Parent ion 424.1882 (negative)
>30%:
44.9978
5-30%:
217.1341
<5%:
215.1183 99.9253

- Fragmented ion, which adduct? [M+HCOO]-
- So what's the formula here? C22H25N3O3
- Fragment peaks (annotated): 217.1341 C13H17N2O-
- Which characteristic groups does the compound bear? amide; urea; benzene ring; piperidine
- SMILES: O=C(NCc1ccccc1)C1CCN(C(=O)NC2COc3ccccc32)CC1
- Instrument: Orbitrap ID-X
- Which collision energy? 60% (normalized)
